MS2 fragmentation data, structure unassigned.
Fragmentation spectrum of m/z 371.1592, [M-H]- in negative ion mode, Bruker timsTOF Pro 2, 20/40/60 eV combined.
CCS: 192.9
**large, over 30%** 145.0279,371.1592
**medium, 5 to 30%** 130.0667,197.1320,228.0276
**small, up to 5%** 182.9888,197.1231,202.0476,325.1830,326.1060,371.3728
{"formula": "C18H23F3N2O3", "smiles": "CC(C)C1CC(NC(=O)CNC(=O)c2ccc(C(F)(F)F)cc2)CCO1"}
